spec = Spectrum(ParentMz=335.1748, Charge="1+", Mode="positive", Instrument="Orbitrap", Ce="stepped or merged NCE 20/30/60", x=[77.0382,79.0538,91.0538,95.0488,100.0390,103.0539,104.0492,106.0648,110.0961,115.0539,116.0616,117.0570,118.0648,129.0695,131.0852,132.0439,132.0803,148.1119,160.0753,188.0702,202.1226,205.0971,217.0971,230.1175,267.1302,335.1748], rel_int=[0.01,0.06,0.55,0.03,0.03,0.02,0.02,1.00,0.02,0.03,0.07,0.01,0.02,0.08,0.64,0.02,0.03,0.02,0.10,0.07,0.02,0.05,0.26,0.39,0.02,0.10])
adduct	[M+H]+
formula	C21H22N2O2
smiles	O=C(NCC1CC1c1ccccc1)C1CC(=O)N(c2ccccc2)C1
